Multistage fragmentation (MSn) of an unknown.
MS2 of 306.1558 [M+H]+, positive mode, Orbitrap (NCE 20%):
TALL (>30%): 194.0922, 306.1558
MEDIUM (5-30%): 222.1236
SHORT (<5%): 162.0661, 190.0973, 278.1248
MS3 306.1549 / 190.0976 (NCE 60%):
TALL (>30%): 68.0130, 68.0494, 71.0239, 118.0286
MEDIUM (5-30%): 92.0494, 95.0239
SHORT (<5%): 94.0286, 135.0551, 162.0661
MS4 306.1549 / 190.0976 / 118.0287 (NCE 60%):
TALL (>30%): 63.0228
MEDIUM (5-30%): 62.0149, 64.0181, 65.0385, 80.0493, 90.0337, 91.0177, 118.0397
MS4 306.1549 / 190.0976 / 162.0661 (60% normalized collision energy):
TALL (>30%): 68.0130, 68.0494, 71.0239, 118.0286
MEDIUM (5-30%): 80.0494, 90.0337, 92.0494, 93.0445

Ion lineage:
C14H20N5O3+, minus C4H8N2O2 gives C10H12N3O+, minus C3H8N2 gives C7H4NO+
C14H20N5O3+, minus C4H8N2O2 gives C10H12N3O+, minus C2H4 gives C8H8N3O+
{"formula": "C14H19N5O3", "smiles": "CCOc1cc(N2CC(OC)CC2c2nnc(C)o2)ncn1"}
